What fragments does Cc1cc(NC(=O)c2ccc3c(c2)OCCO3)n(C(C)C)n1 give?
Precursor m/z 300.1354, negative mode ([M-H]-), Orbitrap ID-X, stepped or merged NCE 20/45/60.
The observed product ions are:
  300.1352=1.00
  258.0871=0.19
  105.0213=0.17
  272.1031=0.16
  122.0352=0.11
  230.0559=0.09
  107.0132=0.08
  81.0452=0.07
